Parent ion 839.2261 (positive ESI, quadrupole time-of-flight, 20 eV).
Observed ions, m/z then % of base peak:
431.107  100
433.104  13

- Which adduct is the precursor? [2M+Na]+
- Computed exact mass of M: 408.1177
- What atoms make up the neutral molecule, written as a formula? C19H24N2O4S2
